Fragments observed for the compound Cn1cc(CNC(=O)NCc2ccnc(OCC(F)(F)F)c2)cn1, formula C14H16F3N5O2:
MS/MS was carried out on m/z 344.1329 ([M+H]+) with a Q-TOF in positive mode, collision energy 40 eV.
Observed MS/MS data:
# over 30%
95.0609 [C5H7N2+]	233.0536 [C9H8F3N2O2+]	205.0586 [C8H8F3N2O+]
# 5 to 30%
138.0665 [C6H8N3O+]	213.0474 [C9H7F2N2O2+]	133.0400 [C7H5N2O+]	83.0610 [C4H7N2+]	123.0556 [C6H7N2O+]	178.0478 [C7H7F3NO+]
# up to 5%
249.0726	150.0431
